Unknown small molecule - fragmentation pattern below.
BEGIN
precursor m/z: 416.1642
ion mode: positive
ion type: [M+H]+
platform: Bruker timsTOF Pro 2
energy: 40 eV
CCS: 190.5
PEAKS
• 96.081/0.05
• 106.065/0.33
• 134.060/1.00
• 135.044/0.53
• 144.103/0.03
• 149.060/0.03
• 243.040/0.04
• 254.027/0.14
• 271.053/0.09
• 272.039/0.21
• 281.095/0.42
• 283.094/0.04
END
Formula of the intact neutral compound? C21H25N3O4S. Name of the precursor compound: 4-[({3-[3-(hydroxymethyl)-3-(methoxymethyl)pyrrolidine-1-carbonyl]pyridin-2-yl}sulfanyl)methyl]benzamide. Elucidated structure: COCC1(CO)CCN(C(=O)c2cccnc2SCc2ccc(C(N)=O)cc2)C1.
